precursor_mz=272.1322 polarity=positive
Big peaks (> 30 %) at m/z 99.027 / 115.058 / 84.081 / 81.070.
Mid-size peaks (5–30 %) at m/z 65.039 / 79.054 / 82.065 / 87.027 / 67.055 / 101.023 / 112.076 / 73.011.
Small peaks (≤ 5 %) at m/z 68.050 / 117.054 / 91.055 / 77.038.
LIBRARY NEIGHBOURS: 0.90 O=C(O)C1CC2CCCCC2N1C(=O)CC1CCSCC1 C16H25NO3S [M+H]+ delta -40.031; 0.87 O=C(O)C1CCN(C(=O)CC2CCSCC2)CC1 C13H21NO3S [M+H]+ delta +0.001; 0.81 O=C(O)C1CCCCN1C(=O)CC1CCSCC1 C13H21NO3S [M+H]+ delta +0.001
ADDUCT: [M+H]+
NEUTRAL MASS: 271.1242
FORMULA: C13H21NO3S
FRAGMENTS: 115.058 C6H11S+; 99.027 C5H7S+; 87.027 C4H7S+; 84.081 C5H10N+; 82.065 C5H8N+; 81.070 C6H9+; 79.054 C6H7+; 65.039 C5H5+
SMILES: CC1(C(=O)O)CCN(C(=O)CC2CCSCC2)C1
INSTRUMENT: Bruker timsTOF Pro 2
COLLISION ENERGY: 60 eV
CCS: 161.6
